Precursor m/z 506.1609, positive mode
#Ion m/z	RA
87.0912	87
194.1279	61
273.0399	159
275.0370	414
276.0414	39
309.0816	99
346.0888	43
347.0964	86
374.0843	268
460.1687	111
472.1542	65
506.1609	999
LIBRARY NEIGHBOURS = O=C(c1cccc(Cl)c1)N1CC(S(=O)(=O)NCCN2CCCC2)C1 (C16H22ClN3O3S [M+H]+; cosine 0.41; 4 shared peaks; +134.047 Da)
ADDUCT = [M+H]+
CANDIDATE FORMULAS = C16H30ClF6N5S2 (+0.2 ppm), C20H26ClF2N5O6 (-0.7 ppm), C21H24FN7O5S (-1.5 ppm), C12H24F5N7O9 (-3.8 ppm); 189 CHNOPSFCl formulas within 5 ppm
FORMULA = C21H24FN7O5S
PRECURSOR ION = C21H25FN7O5S+
SMILES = CC(C)c1noc(C2CCN(c3ncnc(Nc4ccc(S(C)(=O)=O)cc4F)c3[N+](=O)[O-])CC2)n1
INSTRUMENT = Orbitrap ID-X
COLLISION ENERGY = NCE 20
